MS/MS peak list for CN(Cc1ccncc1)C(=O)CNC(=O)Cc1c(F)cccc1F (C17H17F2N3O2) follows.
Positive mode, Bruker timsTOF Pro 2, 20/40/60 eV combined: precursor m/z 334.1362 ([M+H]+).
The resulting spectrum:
strong (>30%): 123.0922 127.0361 334.1360
medium (5-30%): 80.0499 92.0502 107.0612 180.1140 212.0522
